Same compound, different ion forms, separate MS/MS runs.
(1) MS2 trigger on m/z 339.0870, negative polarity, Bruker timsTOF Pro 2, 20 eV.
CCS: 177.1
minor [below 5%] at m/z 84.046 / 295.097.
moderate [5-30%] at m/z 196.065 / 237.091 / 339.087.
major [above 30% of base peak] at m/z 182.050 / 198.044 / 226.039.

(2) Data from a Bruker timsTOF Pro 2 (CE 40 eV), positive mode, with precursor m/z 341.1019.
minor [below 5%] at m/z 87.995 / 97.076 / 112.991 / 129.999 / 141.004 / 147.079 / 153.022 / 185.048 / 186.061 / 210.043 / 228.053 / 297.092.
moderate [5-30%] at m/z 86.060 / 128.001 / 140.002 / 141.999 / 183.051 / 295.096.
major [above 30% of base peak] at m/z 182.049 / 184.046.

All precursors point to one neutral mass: 340.0943 from 339.0870 as [M-H]-, 340.0946 from 341.1019 as [M+H]+.
Q: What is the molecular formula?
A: C14H17ClN4O4
Q: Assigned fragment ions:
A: from the [M+H]+ precursor, 295.096 C13H16ClN4O2+; 182.049 C8H9ClN3+; 140.002 C5H3ClN3+; 128.001 C4H3ClN3+; 86.060 C4H8NO+
Q: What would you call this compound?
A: 4-[5-chloro-2-(pyrrolidin-1-yl)pyrimidine-4-carbonyl]morpholine-3-carboxylic acid
Q: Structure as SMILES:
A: O=C(O)C1COCCN1C(=O)c1nc(N2CCCC2)ncc1Cl
